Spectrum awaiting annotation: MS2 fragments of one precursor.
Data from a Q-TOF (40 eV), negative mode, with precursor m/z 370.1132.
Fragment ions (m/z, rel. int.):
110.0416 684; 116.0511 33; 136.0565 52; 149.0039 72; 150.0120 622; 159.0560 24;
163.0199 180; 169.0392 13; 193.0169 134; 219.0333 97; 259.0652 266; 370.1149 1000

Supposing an [M-H]- ion, M works out to 370.1132 + 1.0073 = 371.1205 Da.
Mass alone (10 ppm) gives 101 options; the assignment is C20H19ClFN3O, error +1.1 ppm, RDBE 12.
Fragments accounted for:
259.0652 C14H12ClN2O-, loss of C6H6FN
219.0333 C11H8ClN2O-, loss of C9H10FN
193.0169 C9H6ClN2O-, loss of C11H12FN
150.0120 C8H5ClN-, loss of C12H13FN2O
110.0416 C6H5FN-, loss of C14H13ClN2O
The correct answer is 1-(3-chloro-1H-indole-2-carbonyl)-N-(4-fluorophenyl)piperidin-4-amine, C20H19ClFN3O, SMILES O=C(c1[nH]c2ccccc2c1Cl)N1CCC(Nc2ccc(F)cc2)CC1.
